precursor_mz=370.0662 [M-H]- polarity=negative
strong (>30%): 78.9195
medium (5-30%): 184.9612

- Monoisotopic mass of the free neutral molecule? 371.0732
- Assigned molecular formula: C16H22BrNO4
- Annotated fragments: 184.9612 C7H6BrO-; 78.9195 Br-
- Which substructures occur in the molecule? carboxylic acid; amide; benzene ring; aryl bromide
- Annotation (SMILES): Cc1ccc(OC(C)C(=O)NC(CC(C)C)C(=O)O)c(Br)c1
- Structure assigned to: (2R)-2-[2-(2-bromo-4-methylphenoxy)propanamido]-4-methylpentanoic acid
- Instrument: Bruker timsTOF Pro 2
- Collision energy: 60 eV
- CCS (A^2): 184.0
